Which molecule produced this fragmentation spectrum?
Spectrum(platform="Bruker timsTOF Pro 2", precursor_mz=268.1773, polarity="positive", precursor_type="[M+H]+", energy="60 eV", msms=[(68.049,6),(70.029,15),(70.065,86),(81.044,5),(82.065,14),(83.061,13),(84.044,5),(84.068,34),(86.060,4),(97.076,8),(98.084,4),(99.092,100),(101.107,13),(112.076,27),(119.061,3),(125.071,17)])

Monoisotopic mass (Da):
267.1695
Can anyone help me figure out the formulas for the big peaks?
125.071 C6H9N2O+; 112.076 C6H10NO+; 101.107 C5H13N2+; 99.092 C5H11N2+; 84.068 C4H8N2+; 82.065 C5H8N+; 70.065 C4H8N+; 70.029 C3H4NO+
The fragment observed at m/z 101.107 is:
C5H13N2+
Lost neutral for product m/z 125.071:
C6H13N3O
Chemical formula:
C12H21N5O2
Sum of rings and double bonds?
5
Q: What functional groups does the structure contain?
amide, primary amine, tertiary amine, piperazine
SMILES:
Cc1nc(CN2CCN(C(=O)CC(C)N)CC2)no1
